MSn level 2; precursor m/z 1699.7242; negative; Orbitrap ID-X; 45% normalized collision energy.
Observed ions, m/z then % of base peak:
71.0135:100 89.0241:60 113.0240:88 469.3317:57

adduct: [M-H]-
formula: C77H120O41
fragments: 113.0240 C5H5O3-; 89.0241 C3H5O3-; 71.0135 C3H3O2-
class: Lipids and lipid-like molecules > Prenol lipids > Terpene glycosides
smiles: CC(=O)OC1C(C)OC(OC(=O)C23CCC(C)(C)CC2C2=CCC4C5(C)CCC(OC6OC(C(=O)O)C(O)C(OC7OCC(O)C(O)C7O)C6OC6OC(CO)C(O)C(O)C6O)C(C)(C=O)C5CCC4(C)C2(C)CC3)C(OC2OC(C)C(OC3OCC(O)C(OC4OCC(O)C(O)C4O)C3O)C(OC3OC(CO)C(O)C(O)C3O)C2O)C1O
